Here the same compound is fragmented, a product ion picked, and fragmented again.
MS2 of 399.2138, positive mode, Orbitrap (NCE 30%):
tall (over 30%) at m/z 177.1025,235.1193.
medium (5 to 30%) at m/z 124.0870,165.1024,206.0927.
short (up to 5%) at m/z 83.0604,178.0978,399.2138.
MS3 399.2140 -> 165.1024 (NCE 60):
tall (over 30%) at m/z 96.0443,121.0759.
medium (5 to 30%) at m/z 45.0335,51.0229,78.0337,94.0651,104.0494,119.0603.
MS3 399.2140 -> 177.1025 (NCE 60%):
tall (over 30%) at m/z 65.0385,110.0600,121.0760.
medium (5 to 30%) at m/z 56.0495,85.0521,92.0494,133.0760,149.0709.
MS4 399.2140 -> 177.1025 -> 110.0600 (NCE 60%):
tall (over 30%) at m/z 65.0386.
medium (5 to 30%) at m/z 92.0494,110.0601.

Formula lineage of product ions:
C20H27N6O3+ -(C11H14N4O2)-> C9H13N2O+
C20H27N6O3+ -(C10H14N4O2)-> C10H13N2O+ -(C4H5N)-> C6H8NO+
- Precursor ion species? [M+H]+
- Neutral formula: C20H26N6O3
- What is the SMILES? CN1C(=O)CC(C(=O)NCc2cccnc2N2CCOCC2)C1c1nccn1C
